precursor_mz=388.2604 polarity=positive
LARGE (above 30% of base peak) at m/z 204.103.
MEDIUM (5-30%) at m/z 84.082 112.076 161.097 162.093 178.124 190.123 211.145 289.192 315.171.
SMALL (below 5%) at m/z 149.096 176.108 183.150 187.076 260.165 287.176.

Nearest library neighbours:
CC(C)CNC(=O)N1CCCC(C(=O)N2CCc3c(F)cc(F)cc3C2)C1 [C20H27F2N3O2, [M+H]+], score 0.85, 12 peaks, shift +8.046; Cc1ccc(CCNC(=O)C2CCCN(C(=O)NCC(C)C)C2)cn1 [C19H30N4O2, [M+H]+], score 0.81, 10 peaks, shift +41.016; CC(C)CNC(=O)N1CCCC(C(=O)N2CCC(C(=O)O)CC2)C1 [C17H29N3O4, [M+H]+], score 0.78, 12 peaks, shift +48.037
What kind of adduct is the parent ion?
[M+H]+
Candidate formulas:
C19H34FN3O4 (-0.5 ppm), C22H33N3O3 (+2.4 ppm), C19H37N3O3S (-6.3 ppm), C27H33NO (-8.0 ppm), C14H32F3N7O2 (-9.9 ppm); 31 CHNOPSFCl formulas within 10 ppm
What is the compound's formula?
C22H33N3O3
In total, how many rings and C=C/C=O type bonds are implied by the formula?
8
Annotated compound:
3-(6-methoxy-2,3,4,5-tetrahydro-1H-3-benzazepine-3-carbonyl)-N-(2-methylpropyl)piperidine-1-carboxamide
Elucidated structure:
COc1cccc2c1CCN(C(=O)C1CCCN(C(=O)NCC(C)C)C1)CC2
Which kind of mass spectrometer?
Bruker timsTOF Pro 2
CE:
40 eV
Collision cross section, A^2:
194.6
